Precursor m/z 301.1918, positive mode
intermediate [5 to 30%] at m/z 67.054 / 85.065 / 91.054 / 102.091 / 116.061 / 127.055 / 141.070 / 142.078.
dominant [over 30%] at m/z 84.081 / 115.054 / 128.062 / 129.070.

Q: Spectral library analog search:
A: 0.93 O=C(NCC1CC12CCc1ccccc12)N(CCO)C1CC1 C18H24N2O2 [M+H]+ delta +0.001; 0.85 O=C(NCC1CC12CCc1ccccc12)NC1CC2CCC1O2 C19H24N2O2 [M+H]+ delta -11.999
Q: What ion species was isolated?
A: [M+H]+
Q: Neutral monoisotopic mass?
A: 300.1838
Q: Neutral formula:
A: C18H24N2O2
Q: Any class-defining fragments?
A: 91.054 = benzyl/tropylium
Q: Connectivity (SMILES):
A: O=C(NCC1CC12CCc1ccccc12)N1CCCC1CO
Q: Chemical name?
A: (2R)-N-({2',3'-dihydrospiro[cyclopropane-1,1'-inden]-3-yl}methyl)-2-(hydroxymethyl)pyrrolidine-1-carboxamide
Q: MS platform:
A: Bruker timsTOF Pro 2
Q: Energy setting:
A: 60 eV
Q: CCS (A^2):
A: 165.8
